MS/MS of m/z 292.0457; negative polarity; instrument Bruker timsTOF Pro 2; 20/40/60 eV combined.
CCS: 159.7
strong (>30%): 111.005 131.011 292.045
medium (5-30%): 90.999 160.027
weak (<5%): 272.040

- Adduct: [M-H]-
- From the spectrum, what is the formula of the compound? C12H6F3N5O
- SMILES: O=C(Nc1ccnc2ncnn12)c1c(F)cc(F)cc1F
